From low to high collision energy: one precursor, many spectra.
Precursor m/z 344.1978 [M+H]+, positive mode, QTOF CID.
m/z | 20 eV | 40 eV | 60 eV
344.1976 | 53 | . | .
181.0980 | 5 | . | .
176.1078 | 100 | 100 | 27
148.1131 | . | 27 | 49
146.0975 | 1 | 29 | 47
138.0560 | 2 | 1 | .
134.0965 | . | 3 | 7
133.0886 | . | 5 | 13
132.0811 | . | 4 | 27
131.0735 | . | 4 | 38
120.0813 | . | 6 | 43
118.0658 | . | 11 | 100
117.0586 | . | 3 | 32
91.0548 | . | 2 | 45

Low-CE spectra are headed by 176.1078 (C11H14NO+); high-CE spectra are headed by 118.0658 (C8H8N+).
Question: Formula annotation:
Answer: C19H25N3O3
Question: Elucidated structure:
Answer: Cc1noc(C)c1CC(=O)N(C)Cc1ccccc1N1CCOCC1
Question: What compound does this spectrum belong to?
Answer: 2-(3,5-dimethyl-1,2-oxazol-4-yl)-N-methyl-N-{[2-(morpholin-4-yl)phenyl]methyl}acetamide
